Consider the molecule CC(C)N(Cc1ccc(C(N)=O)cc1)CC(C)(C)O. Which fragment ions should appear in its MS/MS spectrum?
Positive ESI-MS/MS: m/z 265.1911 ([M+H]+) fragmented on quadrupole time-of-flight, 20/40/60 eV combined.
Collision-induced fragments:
S, above 30% of base peak | 106.066 [C7H8N+]; 134.061 [C8H8NO+]
M, 5-30% | 77.039 [C6H5+]; 79.054 [C6H7+]; 114.128 [C7H16N+]; 205.134 [C12H17N2O+]; 247.181 [C15H23N2O+]; 265.191 [C15H25N2O2+]
W, below 5% | 72.081 [C4H10N+]
CCS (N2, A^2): 165.1
